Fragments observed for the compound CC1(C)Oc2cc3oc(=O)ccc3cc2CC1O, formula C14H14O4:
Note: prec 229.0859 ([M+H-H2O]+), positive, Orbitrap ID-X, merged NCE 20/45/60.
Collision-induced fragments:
m/z       intensity Annotation
-----------------------------
91.054    12        C7H7+
115.054   6         C9H7+
131.049   37        C9H7O+
147.044   10        C9H7O2+
159.044   16        C10H7O2+
175.039   30        C10H7O3+
187.039   29        C11H7O3+
213.055   10        C13H9O3+
229.086   100       C14H13O3+
